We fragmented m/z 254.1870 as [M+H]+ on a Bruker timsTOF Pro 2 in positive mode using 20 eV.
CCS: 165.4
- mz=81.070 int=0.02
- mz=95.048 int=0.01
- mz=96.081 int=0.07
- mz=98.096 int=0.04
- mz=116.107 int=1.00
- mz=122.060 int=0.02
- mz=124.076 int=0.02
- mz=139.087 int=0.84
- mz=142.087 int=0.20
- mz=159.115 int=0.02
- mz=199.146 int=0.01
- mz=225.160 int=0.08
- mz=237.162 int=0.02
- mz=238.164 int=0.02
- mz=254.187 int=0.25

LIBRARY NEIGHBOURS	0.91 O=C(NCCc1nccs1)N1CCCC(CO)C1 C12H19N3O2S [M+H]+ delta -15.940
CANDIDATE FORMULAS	C10H24FN3O3 (-1.8 ppm), C13H23N3O2 (+2.8 ppm), C8H24ClN7 (+6.1 ppm)
FORMULA	C13H23N3O2
PRECURSOR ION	C13H24N3O2+
FRAGMENTS	225.160 C12H21N2O2+; 142.087 C7H12NO2+; 139.087 C7H11N2O+; 116.107 C6H14NO+; 96.081 C6H10N+
NAME	N-{1-aminospiro[2.3]hexan-5-yl}-3-hydroxy-3-(propan-2-yl)azetidine-1-carboxamide
SMILES	CC(C)C1(O)CN(C(=O)NC2CC3(C2)CC3N)C1
